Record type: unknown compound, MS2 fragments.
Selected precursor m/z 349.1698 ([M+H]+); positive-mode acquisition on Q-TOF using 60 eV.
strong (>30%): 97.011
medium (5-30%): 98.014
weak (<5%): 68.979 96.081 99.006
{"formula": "C17H24N4O2S", "smiles": "Cc1cc(CNC(=O)NCC2CCCN(Cc3cccs3)C2)no1"}
